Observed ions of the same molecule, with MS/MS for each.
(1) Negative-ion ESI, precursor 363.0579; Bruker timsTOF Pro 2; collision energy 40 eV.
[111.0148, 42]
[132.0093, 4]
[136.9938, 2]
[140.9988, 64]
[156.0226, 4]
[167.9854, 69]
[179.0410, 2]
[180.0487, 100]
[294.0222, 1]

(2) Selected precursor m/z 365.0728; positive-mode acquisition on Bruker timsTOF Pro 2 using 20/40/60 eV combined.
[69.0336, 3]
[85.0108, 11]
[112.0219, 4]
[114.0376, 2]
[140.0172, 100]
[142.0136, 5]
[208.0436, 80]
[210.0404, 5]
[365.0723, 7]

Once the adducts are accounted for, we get 364.0652 from 363.0579 as [M-H]-; 364.0655 from 365.0728 as [M+H]+.
What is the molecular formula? C17H17ClN2O3S
Fragment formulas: from the [M+H]+ precursor, 208.0436 C10H10NO2S+; 140.0172 C6H6NOS+; 112.0219 C5H6NS+; 69.0336 C4H5O+
Give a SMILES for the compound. COc1ccc(Cl)cc1NC(=O)c1sc(NC(=O)C2CC2)cc1C
Can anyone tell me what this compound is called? N-(5-chloro-2-methoxyphenyl)-5-cyclopropaneamido-3-methylthiophene-2-carboxamide
